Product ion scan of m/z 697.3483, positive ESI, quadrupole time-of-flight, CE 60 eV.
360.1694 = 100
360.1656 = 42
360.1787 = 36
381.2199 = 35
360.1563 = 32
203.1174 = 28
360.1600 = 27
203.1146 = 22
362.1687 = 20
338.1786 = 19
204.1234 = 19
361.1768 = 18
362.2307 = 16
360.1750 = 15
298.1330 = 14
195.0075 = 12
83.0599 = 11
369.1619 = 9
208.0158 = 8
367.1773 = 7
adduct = [2M+Na]+
formula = C20H23N3O2
fragments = 360.1694 C20H23N3NaO2+; 203.1174 C12H15N2O+
name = N-[(4-methoxy-3,5-dimethylpyridin-2-yl)methyl]-N,6-dimethyl-1H-indole-2-carboxamide
smiles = COc1c(C)cnc(CN(C)C(=O)c2cc3ccc(C)cc3[nH]2)c1C
